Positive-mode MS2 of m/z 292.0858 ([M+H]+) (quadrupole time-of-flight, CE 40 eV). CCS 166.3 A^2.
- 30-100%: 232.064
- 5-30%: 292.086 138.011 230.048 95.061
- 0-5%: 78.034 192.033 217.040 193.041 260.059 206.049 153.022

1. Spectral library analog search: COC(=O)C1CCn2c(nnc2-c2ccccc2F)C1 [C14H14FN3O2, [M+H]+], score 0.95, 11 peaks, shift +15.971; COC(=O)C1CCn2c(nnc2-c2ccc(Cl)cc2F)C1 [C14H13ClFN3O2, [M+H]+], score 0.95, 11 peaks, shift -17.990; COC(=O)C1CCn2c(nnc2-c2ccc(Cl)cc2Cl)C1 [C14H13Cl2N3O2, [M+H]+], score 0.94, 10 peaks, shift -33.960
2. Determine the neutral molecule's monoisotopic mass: 291.0775
3. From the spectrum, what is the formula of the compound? C14H14ClN3O2
4. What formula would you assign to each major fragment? 232.064 C12H11ClN3+, 230.048 C12H9ClN3+, 192.033 C9H7ClN3+
5. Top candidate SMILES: C1CC(C(=O)OC)Cc2nnc(-c3cccc(Cl)c3)n21
